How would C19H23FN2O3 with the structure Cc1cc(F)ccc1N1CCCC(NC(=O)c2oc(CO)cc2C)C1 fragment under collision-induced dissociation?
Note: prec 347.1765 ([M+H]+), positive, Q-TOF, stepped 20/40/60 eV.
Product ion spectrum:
above 30% of base peak: 192.1188 [C12H15FN+], 347.1776 [C19H24FN2O3+] | 5-30%: 109.0452 [C7H6F+], 136.0561 [C8H7FN+], 138.0720 [C8H9FN+], 139.0394 [C7H7O3+], 148.0564 [C9H7FN+], 149.0639 [C9H8FN+], 164.0874 [C10H11FN+], 177.0951 [C11H12FN+], 222.1130 [C12H16NO3+] | below 5%: 135.0482 [C8H6FN+]
